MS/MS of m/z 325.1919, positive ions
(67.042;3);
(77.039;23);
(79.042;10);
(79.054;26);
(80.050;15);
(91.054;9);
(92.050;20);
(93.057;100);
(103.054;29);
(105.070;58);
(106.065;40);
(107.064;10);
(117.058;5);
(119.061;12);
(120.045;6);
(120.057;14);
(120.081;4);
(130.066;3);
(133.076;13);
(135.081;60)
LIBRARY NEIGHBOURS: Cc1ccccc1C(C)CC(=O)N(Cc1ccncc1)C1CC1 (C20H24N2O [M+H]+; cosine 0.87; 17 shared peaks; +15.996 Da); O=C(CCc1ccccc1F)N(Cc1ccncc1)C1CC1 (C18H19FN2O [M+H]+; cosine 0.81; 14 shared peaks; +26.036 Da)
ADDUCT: [M+H]+
CANDIDATE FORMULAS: C20H24N2O2 (+2.6 ppm), C15H25ClN6 (+5.2 ppm), C16H30ClFO3 (-6.6 ppm), C25H24 (-9.8 ppm); 28 CHNOPSFCl formulas within 10 ppm
FORMULA: C20H24N2O2
FRAGMENTS: 135.081 C9H11O+; 106.065 C7H8N+; 105.070 C8H9+; 103.054 C8H7+; 93.057 C6H7N+
RDBE: 10
GROUPS: amide, methoxy, benzene ring, pyridine
SMILES: COc1ccc(C(C)CC(=O)N(Cc2ccncc2)C2CC2)cc1
INSTRUMENT: Bruker timsTOF Pro 2
COLLISION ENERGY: 60 eV
CCS: 173.8
